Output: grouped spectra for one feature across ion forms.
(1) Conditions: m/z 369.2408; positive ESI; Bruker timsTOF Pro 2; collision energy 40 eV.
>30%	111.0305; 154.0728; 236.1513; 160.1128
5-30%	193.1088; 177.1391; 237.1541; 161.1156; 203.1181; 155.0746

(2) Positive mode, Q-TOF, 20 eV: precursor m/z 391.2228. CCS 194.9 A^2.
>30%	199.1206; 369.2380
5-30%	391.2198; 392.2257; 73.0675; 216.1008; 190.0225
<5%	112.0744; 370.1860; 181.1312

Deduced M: 368.2335 from 369.2408 as [M+H]+; 368.2336 from 391.2228 as [M+Na]+.
Candidate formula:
C20H28N6O
Can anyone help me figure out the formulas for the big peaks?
from the [M+Na]+ precursor, 199.1206 C11H16N2Na+
Structure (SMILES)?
O=C(NCCN1CCc2ccccc2C1)Nc1ncn(C2CCCCC2)n1
Name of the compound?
3-(1-cyclohexyl-1H-1,2,4-triazol-3-yl)-1-[2-(1,2,3,4-tetrahydroisoquinolin-2-yl)ethyl]urea
